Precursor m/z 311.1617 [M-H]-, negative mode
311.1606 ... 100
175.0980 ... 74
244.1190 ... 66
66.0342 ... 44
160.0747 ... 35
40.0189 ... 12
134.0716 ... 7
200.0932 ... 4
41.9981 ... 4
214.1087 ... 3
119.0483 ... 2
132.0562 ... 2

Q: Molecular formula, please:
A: C16H20N6O
Q: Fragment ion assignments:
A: 244.1190 C12H14N5O-, 175.0980 C9H11N4-, 66.0342 C4H4N-
Q: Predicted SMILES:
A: Cc1nn(C)c(C)c1-c1cc(C(=O)NCCn2cccc2)[nH]n1
Q: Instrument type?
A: Orbitrap ID-X, MSn scans merged into one pseudo-MS2
Q: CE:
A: NCE 20/30/40/60 merged
